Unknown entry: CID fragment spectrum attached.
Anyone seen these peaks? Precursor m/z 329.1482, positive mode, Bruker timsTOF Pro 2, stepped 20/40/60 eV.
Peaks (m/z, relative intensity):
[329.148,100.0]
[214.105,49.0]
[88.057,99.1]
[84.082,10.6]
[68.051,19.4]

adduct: [M+H]+
formula: C16H19F3N2O2
name: 4-(2,4-difluorophenoxy)-1-[(2R,4S)-4-fluoropyrrolidine-2-carbonyl]piperidine
smiles: O=C(C1CC(F)CN1)N1CCC(Oc2ccc(F)cc2F)CC1
